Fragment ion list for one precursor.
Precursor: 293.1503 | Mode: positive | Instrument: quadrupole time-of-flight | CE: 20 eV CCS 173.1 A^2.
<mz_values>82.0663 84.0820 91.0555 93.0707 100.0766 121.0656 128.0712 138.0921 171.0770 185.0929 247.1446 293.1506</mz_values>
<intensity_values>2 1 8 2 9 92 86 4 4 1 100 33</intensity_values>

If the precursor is [M+H]+, then M = 293.1503 - 1.0073 = 292.1430 Da.
Mass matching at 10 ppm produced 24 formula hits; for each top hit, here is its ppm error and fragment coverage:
C8H20N8O2S +0.1 ppm, 100%
C15H20N2O4 +2.5 ppm, 100%
C9H21N6O3P +6.0 ppm, 100%
Equal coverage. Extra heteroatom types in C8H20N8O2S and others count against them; C15H20N2O4 stands (+2.5 ppm, RDBE 7).
Proposed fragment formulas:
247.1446 C14H19N2O2+, loss of formic acid (or H2O + CO) (CH2O2)
171.0770 C7H11N2O3+, loss of C8H10O
138.0921 C8H12NO+, loss of C7H9NO3
128.0712 C6H10NO2+, loss of C9H11NO2
121.0656 C8H9O+, loss of C7H12N2O3
100.0766 C5H10NO+, loss of C10H11NO3
91.0555 C7H7+, loss of C8H14N2O4; benzyl/tropylium
Spectrum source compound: C1CCN(CC(=O)NCc2ccccc2OC)C1C(=O)O, C15H20N2O4.
